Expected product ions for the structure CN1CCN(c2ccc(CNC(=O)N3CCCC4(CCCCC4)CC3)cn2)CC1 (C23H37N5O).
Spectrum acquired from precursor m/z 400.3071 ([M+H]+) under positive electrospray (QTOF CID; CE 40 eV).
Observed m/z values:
dominant, >30%: 190.135 [C11H16N3+],176.083 [C9H10N3O+]
intermediate, 5-30%: 343.250 [C20H31N4O+],233.141 [C12H17N4O+],178.135 [C10H16N3+],121.077 [C7H9N2+]
